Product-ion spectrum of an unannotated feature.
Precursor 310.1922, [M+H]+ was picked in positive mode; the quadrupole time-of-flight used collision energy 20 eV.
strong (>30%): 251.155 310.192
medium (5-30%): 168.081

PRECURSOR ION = C19H24N3O+
FRAGMENTS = 251.155 C17H19N2+; 168.081 C12H10N+
FORMULA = C19H23N3O
RDBE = 10
GROUPS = amide; tertiary amine; benzene ring; pyridine; piperidine
SMILES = CNC(=O)C1CCCCN1Cc1cccc(-c2ccccn2)c1
